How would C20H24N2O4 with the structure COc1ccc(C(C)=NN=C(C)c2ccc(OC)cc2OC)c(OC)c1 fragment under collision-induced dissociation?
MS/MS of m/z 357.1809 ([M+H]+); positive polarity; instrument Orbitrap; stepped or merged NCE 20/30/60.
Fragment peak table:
#Peak m/z	int
178.086	100
357.180	34
163.062	17
122.036	12
148.039	9
95.049	8
125.059	4
77.038	4
150.055	4
180.102	3
118.065	3
136.075	2
109.064	2
135.068	2
